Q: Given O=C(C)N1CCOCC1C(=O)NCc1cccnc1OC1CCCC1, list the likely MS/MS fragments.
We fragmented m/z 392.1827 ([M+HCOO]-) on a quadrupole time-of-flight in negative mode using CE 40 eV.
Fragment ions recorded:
m=94.029;h=4(C5H4NO-) m=129.067;h=20(C5H9N2O2-) m=236.105;h=100(C11H14N3O3-) m=304.167;h=54(C16H22N3O3-) m=304.181;h=11 m=304.186;h=10
CCS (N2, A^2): 196.1
